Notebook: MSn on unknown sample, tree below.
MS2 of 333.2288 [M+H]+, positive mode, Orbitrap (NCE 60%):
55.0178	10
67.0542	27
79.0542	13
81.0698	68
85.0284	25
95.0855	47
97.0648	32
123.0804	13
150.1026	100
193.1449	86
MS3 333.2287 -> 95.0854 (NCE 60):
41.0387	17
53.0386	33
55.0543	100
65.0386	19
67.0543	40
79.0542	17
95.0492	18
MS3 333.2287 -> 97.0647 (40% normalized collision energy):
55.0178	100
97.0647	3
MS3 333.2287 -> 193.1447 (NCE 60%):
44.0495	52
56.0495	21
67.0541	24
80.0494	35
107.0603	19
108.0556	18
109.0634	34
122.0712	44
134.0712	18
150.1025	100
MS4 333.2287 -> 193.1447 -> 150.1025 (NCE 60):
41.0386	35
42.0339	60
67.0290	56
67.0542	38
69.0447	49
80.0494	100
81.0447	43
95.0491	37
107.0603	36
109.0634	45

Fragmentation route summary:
C18H29N4O2+ -(C11H18N4O2)-> C7H11+
C18H29N4O2+ -(C12H20N4O)-> C6H9O+
C18H29N4O2+ -(C8H12O2)-> C10H17N4+ -(C2H5N)-> C8H12N3+
1. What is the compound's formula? C18H28N4O2
2. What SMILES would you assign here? O=C(CCC1CCCCO1)N1CCN(c2cc(C3CC3)[nH]n2)CC1
